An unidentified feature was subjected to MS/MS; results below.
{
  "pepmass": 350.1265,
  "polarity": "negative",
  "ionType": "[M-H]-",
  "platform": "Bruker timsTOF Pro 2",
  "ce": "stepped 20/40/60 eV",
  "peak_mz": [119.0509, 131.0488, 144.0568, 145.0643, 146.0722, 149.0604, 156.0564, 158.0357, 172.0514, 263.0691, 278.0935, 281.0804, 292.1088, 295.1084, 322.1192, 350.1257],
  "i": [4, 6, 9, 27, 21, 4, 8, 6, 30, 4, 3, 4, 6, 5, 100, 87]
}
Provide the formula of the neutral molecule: C18H17N5O3
What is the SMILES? Cc1c(NC(=O)c2ccc3c(c2)OCCCO3)cccc1-n1cnnn1
